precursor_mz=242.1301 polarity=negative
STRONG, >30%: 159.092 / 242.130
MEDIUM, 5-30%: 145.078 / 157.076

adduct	[M-H]-
candidate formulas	C6H19ClFN7 (-0.3 ppm), C14H17N3O (+0.9 ppm), C13H22ClNO (-6.6 ppm), C8H19F2N3O3 (-8.5 ppm); 8 CHNOPSFCl formulas within 10 ppm
formula	C14H17N3O
smiles	c12cc(C)c(C)cc1n(CC(=O)NC1CC1)cn2
instrument	Bruker timsTOF Pro 2
collision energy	20 eV
ccs	164.0
